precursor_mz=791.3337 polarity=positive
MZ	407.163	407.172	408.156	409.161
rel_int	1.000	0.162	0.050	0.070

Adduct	[2M+Na]+
Formula	C19H24N6OS
Instrument	Bruker timsTOF Pro 2
Collision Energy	60 eV
Ccs	281.2
